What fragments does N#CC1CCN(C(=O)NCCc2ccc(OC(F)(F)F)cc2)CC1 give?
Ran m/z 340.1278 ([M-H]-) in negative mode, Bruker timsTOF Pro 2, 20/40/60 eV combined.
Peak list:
84.991 100 CF3O-
107.061 5 C6H7N2-
109.077 5 C6H9N2-
175.038 34 C8H6F3O-
230.043 10 C10H7F3NO2-
340.129 52 C16H17F3N3O2-
CCS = 180.9
